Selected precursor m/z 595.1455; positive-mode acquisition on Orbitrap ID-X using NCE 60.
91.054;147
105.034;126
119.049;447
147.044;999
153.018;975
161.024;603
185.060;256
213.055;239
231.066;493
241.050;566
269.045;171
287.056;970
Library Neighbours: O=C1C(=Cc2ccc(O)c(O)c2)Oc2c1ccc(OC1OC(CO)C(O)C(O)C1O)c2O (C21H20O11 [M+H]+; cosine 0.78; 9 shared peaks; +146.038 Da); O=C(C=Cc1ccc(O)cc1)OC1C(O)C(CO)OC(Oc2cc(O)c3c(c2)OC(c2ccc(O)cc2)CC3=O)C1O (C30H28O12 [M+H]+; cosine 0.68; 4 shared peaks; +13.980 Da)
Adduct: [M+H]+
Neutral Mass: 594.1373
Formula: C30H26O13
Fragments: 287.056 C15H11O6+, 241.050 C14H9O4+, 161.024 C9H5O3+, 153.018 C7H5O4+, 147.044 C9H7O2+
Smiles: O=C(C=Cc1ccc(O)cc1)OCC1OC(Oc2ccc3c(=O)cc(-c4ccc(O)c(O)c4)oc3c2O)C(O)C(O)C1O
